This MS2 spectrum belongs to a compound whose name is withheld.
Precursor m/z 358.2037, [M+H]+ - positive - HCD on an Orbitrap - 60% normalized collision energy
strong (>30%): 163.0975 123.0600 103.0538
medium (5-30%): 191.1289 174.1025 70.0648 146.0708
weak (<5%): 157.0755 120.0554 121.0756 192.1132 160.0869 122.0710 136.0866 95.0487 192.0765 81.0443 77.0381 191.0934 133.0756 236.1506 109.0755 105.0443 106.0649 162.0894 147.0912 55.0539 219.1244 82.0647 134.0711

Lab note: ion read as [M+H]+, so M = 358.2037 - 1.0073 = 357.1964 Da.
Accurate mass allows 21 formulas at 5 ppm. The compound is C19H24FN5O (-0.2 ppm, 10 rings plus double bonds).
Identify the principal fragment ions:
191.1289 C10H15N4+, loss of C9H10FNO
174.1025 C10H12N3+, loss of C9H13FN2O
163.0975 C8H11N4+, loss of C11H14FNO
123.0600 C8H8F+, loss of C11H17N5O
103.0538 C8H7+, loss of C11H18FN5O
Interpreted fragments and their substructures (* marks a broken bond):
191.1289 *NC1CCN(c2nc(*)nc(C)c2C)C1
174.1025 *c1nc(C)c(C)c(N2CCC(*)C2)n1
123.0600 *C(C)c1ccccc1F
103.0538 *c1ccccc1C(*)C
Spectrum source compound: Cc1nc(C(N)=O)nc(N2CCC(NC(C)c3ccccc3F)C2)c1C, C19H24FN5O.
